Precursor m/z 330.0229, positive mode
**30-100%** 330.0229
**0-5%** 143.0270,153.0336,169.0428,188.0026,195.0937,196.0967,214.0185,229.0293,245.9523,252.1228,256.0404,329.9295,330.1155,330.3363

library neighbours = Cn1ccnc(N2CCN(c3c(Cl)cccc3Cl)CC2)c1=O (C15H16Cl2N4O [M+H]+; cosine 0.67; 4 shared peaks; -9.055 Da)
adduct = [M+H]+
formula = C13H13Cl2N3OS
smiles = O=C1CSC(N2CCN(c3ccc(Cl)c(Cl)c3)CC2)=N1
instrument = Orbitrap ID-X
collision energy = NCE 20%
